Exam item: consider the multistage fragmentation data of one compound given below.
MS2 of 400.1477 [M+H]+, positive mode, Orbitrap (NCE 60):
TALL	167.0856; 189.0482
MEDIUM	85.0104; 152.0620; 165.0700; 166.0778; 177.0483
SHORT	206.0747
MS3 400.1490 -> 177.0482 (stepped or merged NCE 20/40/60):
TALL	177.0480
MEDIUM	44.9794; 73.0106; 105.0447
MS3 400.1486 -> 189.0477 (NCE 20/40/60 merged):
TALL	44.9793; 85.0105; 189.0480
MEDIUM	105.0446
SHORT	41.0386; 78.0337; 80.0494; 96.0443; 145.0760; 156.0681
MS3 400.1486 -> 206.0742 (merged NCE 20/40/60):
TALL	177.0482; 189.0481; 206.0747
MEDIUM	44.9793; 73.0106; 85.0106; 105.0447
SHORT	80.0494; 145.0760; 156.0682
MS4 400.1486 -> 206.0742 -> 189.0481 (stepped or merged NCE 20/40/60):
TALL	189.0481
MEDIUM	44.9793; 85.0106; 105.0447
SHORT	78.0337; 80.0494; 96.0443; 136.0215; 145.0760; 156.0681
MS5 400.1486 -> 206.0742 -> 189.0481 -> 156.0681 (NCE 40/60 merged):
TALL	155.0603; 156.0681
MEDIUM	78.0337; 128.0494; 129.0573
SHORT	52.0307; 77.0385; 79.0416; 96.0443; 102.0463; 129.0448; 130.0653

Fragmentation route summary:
C24H22N3OS+ -(C15H13NO)-> C9H9N2S+
C24H22N3OS+ -(C14H13NO)-> C10H9N2S+
C24H22N3OS+ -(C14H10O)-> C10H12N3S+ -(H3N)-> C10H9N2S+ -(HS)-> C10H8N2+
FORMULA	C24H21N3OS
CLASS	Diphenylmethanes
SMILES	O=C(NCCc1csc(-c2ccccn2)n1)C(c1ccccc1)c1ccccc1
